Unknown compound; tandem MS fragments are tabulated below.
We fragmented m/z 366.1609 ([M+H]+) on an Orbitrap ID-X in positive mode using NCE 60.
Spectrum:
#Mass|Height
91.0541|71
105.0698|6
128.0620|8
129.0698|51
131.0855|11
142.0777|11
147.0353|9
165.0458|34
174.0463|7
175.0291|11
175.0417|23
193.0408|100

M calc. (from [M+H]+): 366.1609 - 1.0073 = 365.1536 Da
Got 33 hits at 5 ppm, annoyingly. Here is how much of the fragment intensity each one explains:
C21H20FN3O2 -0.9 ppm, 100%
C16H21ClFN7 +1.4 ppm, 97%
C22H24NO2P -2.3 ppm, 97%
C23H24ClNO -2.8 ppm, 94%
Result: C21H20FN3O2 explains the most MS/MS signal at -0.9 ppm, RDBE 13.
MS2 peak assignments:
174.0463 C9H5FN3+, loss of C12H16O2
147.0353 C8H4FN2+, loss of C13H17NO2
131.0855 C10H11+, loss of C11H10FN3O2
129.0698 C10H9+, loss of C11H12FN3O2
105.0698 C8H9+, loss of C13H12FN3O2
91.0541 C7H7+, loss of C14H14FN3O2
Which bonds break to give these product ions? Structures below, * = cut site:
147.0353 *c1cc(F)cc2nccnc12
Note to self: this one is O=C(NCC1(c2ccccc2)CCOCC1)c1cc(F)cc2nccnc12, C21H20FN3O2.
